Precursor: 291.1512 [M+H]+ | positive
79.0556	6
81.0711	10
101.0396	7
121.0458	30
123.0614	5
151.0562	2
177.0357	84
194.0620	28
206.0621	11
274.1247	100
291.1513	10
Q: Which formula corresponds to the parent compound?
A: C16H19FN2O2
Q: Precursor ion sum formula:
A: C16H20FN2O2+
Q: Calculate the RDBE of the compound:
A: 8
Q: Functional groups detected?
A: amide; primary amine; benzene ring; furan; aryl fluoride
Q: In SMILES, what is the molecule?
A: c1(C)ccc(F)c2oc(C(=O)NC3(CN)CCCC3)cc12
Q: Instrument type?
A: Bruker timsTOF Pro 2
Q: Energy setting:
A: 20/40/60 eV combined
Q: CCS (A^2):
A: 174.5
